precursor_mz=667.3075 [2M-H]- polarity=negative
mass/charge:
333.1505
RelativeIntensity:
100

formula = C15H22N6OS
fragments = 333.1505 C15H21N6OS-
smiles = CCCc1nc(NC(=O)NCc2nnc3n2CCC3)sc1CC
instrument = Bruker timsTOF Pro 2
collision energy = 20 eV
ccs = 252.1
